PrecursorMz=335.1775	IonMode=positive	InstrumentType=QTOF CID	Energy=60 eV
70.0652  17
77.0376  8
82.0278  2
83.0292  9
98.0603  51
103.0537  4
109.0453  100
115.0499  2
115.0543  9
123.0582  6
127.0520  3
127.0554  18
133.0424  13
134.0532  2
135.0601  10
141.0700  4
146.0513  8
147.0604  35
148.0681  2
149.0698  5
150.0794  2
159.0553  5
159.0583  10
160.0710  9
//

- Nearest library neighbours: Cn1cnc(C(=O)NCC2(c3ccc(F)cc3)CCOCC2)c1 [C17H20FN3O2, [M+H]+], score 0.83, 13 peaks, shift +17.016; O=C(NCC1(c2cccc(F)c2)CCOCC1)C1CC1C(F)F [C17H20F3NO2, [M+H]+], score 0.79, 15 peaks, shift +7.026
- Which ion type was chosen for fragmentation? [M+H]+
- Write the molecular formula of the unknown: C18H23FN2O3
- Propose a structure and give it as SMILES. CN1CC(C(=O)NCC2(c3cccc(F)c3)CCOCC2)CC1=O
